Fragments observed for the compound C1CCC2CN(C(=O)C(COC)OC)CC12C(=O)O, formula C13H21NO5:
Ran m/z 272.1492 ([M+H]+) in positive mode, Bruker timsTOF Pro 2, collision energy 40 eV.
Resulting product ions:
(77.038,137) [C6H5+]
(81.070,253) [C6H9+]
(89.060,217) [C4H9O2+]
(91.055,192) [C7H7+]
(93.070,532) [C7H9+]
(110.097,999) [C7H12N+]
(138.092,131) [C8H12NO+]
(154.086,162) [C8H12NO2+]
Collision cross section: 157.9
